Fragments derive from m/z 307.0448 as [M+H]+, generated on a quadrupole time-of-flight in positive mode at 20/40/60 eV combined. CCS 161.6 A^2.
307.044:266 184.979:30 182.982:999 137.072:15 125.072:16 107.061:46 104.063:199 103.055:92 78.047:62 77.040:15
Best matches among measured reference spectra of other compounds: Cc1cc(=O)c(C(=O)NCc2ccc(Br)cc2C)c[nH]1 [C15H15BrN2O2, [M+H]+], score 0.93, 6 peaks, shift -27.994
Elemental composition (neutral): C14H15BrN2O
Title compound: (6-{[(2-bromo-4-methylphenyl)methyl]amino}pyridin-3-yl)methanol
Inferred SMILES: Cc1ccc(CNc2ccc(CO)cn2)c(Br)c1
